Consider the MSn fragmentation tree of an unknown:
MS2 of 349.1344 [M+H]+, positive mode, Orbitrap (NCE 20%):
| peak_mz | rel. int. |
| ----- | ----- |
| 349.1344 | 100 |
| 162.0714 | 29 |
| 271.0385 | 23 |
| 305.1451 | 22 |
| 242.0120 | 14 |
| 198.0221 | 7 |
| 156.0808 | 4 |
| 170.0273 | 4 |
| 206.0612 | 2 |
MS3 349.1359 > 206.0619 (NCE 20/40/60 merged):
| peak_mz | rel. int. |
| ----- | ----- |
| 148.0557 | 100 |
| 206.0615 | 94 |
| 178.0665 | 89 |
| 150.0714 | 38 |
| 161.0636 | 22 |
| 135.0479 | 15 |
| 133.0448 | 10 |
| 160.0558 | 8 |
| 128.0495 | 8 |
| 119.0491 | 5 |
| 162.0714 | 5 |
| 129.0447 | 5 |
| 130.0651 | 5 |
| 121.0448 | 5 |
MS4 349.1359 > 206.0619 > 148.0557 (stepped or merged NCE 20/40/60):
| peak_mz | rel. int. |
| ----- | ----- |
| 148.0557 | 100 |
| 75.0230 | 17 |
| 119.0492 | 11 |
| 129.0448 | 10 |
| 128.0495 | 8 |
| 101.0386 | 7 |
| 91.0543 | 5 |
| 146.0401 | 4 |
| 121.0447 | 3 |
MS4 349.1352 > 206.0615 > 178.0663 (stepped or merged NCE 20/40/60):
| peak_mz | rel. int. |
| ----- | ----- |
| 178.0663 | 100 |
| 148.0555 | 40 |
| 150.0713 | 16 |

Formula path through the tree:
C21H18FN2O2+ -(C10H9N)-> C11H9FNO2+ -(C2H2O2)-> C9H7FN+
C21H18FN2O2+ -(C10H9N)-> C11H9FNO2+ -(CO)-> C10H9FNO+
1. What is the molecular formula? C21H17FN2O2
2. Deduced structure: Cc1c(Cc2ccc3ccccc3n2)c2cc(F)ccc2n1CC(=O)O
